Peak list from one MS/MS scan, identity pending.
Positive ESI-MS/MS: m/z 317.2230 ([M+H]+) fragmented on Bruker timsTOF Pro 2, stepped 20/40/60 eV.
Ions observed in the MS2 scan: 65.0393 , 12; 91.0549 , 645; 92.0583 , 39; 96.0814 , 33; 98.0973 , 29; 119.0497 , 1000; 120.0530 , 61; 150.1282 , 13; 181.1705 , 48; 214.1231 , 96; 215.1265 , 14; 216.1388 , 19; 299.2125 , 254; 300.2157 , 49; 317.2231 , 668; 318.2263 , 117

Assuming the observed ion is [M+H]+, M is 317.2230 - 1.0073 = 316.2157 Da.
We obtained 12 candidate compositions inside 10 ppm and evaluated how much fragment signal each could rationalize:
C16H29FN2O3 -1.6 ppm, 7%
C19H28N2O2 +2.0 ppm, 60%
C9H26F2N8O2 +3.3 ppm, 17%
C14H29ClN6 +4.7 ppm, 48%
m/z 299.2125 fits C19H27N2O+ from C19H28N2O2 but has no sub-formula in C14H29ClN6.
Top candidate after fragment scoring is C19H28N2O2 at +2.0 ppm with RDBE 7.
Here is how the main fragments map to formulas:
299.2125 C19H27N2O+, loss of water (H2O)
214.1231 C14H16NO+, loss of C5H13NO
181.1705 C11H21N2+, loss of C8H8O2
119.0497 C8H7O+, loss of C11H22N2O
96.0814 C6H10N+, loss of C13H19NO2
91.0549 C7H7+, loss of C12H22N2O2
Taken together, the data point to Cc1ccccc1C(=O)N1CCC(O)(CN2CCCCC2)CC1 (C19H28N2O2).
